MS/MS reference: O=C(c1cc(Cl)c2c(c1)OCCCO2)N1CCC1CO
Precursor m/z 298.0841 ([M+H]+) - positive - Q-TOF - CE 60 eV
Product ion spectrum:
182.985:27 <C8H4ClO3+>
170.985:50 <C7H4ClO3+>
154.990:70 <C7H4ClO2+>
142.990:28 <C6H4ClO2+>
140.974:18 <C6H2ClO2+>
127.031:14 <C7H8Cl+>
114.995:9 <C5H4ClO+>
112.979:22 <C5H2ClO+>
107.013:12 <C6H3O2+>
99.000:100 <C5H4Cl+>
91.055:24
72.984:13
Ion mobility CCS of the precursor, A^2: 168.6
